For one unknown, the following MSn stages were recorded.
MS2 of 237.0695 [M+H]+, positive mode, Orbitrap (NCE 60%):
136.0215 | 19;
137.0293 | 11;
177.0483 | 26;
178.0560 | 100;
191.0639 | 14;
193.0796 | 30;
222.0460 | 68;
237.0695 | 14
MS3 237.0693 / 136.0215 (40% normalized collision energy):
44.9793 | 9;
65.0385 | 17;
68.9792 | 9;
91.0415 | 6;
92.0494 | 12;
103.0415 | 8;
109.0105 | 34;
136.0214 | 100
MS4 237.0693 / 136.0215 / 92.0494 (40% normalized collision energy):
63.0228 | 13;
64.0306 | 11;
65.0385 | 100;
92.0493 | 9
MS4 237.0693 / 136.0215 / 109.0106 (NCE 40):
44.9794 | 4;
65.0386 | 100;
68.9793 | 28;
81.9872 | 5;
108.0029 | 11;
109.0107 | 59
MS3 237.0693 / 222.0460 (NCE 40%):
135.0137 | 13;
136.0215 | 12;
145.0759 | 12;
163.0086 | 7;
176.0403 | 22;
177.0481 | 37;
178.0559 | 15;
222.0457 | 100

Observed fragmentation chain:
C11H13N2O2S+, minus CH3 gives C10H10N2O2S+
Molecular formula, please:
C11H12N2O2S
Annotated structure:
C(C)c1nc(C)c2c(C)c(C(=O)O)sc2n1
Known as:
2-ethyl-4,5-dimethylthieno[2,3-d]pyrimidine-6-carboxylic acid
